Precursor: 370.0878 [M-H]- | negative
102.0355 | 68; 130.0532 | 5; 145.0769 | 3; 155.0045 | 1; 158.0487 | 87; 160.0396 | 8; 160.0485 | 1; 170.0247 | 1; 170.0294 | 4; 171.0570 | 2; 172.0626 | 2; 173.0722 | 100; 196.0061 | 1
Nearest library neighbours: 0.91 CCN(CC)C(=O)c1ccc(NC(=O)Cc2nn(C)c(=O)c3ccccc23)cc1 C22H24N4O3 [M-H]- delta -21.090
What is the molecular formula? C18H17N3O4S
Assign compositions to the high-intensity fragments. 173.0722 C10H9N2O-; 170.0294 C7H8NO2S-; 145.0769 C9H9N2-; 102.0355 C7H4N-
What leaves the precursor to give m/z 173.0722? C8H7NO3S
Top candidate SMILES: Cn1nc(CC(=O)Nc2ccc(S(C)(=O)=O)cc2)c2ccccc2c1=O
Which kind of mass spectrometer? Bruker timsTOF Pro 2
Which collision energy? 40 eV
Collision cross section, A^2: 192.4
